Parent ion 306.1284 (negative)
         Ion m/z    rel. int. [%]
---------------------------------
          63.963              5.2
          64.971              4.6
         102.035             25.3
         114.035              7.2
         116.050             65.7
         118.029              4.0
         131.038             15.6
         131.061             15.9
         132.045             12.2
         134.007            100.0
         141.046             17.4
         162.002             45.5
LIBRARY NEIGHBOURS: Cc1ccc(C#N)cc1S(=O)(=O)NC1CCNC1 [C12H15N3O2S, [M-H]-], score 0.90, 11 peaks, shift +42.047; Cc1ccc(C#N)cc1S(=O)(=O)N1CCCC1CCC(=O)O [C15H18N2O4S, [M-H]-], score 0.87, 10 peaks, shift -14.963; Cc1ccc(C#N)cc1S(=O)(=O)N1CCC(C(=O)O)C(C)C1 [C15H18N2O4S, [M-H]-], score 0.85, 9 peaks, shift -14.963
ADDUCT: [M-H]-
NEUTRAL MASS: 307.1354
CANDIDATE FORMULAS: C15H21N3O2S (+0.7 ppm), C23H17N (-1.4 ppm), C13H26NO3PS (-4.6 ppm), C10H21F4N3OS (+5.0 ppm), C11H17N9S (+9.5 ppm); 31 CHNOPSFCl formulas within 10 ppm
FORMULA: C15H21N3O2S
PRECURSOR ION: C15H20N3O2S-
FRAGMENTS: 162.002 C8H4NOS-, 134.007 C7H4NS-, 116.050 C8H6N-
GROUPS: secondary amine; nitrile; sulfonamide; benzene ring; piperidine
SMILES: Cc1ccc(C#N)cc1S(=O)(=O)NCCC1CCCNC1
NAME: 5-cyano-2-methyl-N-[2-(piperidin-3-yl)ethyl]benzene-1-sulfonamide
INSTRUMENT: Bruker timsTOF Pro 2
COLLISION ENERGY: 60 eV
CCS: 173.7
